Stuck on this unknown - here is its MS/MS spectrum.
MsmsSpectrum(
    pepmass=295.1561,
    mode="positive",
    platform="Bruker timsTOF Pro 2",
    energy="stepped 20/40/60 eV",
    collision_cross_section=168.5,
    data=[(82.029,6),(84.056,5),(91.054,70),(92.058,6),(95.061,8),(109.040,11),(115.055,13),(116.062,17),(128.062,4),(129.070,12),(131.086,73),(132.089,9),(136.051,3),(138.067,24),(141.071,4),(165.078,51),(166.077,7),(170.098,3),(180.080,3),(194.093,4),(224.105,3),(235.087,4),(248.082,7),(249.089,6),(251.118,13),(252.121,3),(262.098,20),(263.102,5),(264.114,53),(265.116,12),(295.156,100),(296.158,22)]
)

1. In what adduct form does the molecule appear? [M+H]+
2. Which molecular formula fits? C17H18N4O
3. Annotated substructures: aniline nitrogen, benzene ring, pyrimidine
4. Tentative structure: Cc1noc2ncnc(N(C)C3CCc4ccccc4C3)c12
